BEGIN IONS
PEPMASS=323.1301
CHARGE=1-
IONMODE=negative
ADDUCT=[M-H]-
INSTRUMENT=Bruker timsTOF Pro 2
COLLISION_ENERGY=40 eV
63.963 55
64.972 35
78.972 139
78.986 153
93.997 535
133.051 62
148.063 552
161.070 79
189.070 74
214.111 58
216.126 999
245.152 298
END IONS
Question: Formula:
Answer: C13H20N6O2S
Question: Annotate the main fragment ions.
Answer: 245.152 C12H17N6-; 216.126 C11H14N5-; 148.063 C6H6N5-; 93.997 CH4NO2S-; 78.986 CH3O2S-
Question: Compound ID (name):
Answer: N-[(1-{1-methyl-1H-pyrazolo[3,4-d]pyrimidin-4-yl}piperidin-3-yl)methyl]methanesulfonamide
Question: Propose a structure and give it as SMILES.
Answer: Cn1ncc2c(N3CCCC(CNS(C)(=O)=O)C3)ncnc21
